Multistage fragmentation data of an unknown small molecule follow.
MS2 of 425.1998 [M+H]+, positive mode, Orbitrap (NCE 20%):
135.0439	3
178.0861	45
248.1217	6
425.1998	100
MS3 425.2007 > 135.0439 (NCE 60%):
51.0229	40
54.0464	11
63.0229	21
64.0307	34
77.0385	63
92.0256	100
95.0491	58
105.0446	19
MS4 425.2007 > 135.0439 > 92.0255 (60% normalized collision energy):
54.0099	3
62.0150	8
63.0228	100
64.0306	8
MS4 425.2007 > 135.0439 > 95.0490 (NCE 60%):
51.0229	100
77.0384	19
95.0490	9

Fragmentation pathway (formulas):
C23H29N4O2S+ -(C15H22N4S)-> C8H7O2+ -(C2H3O)-> C6H4O+
C23H29N4O2S+ -(C15H22N4S)-> C8H7O2+ -(C2O)-> C6H7O+
Best-fit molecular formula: C23H28N4O2S. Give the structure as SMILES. COc1ccc(C(=O)NCCN2CCN(c3nc4c(C)c(C)ccc4s3)CC2)cc1.
